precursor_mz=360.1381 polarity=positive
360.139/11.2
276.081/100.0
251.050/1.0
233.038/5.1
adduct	[M+H]+
neutral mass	359.1304
formula	C18H21N3O3S
precursor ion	C18H22N3O3S+
smiles	COc1ccc(Nc2nc(C(=O)N3CCOCC3C3CC3)cs2)cc1
instrument	Bruker timsTOF Pro 2
collision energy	20 eV
ccs	190.1
